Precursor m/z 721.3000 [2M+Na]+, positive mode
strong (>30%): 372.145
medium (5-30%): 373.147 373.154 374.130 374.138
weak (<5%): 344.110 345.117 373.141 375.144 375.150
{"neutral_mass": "349.1557", "formula": "C18H24ClN3O2", "precursor_ion": "C36H48Cl2N6NaO4+", "instrument": "Bruker timsTOF Pro 2", "collision_energy": "60 eV", "ccs": "276.1"}
